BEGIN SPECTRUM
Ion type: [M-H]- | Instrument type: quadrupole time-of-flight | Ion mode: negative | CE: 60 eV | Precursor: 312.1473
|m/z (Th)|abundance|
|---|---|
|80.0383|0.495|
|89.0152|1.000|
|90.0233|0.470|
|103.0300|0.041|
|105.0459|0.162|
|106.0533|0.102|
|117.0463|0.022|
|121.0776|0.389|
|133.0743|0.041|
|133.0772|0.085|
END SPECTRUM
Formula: C16H19N5O2
Smiles: Cn1c(C#N)ccc1C(=O)NCC1CCCOC1c1ccn[nH]1
Name: 5-cyano-1-methyl-N-{[(2R,3S)-2-(1H-pyrazol-5-yl)oxan-3-yl]methyl}-1H-pyrrole-2-carboxamide
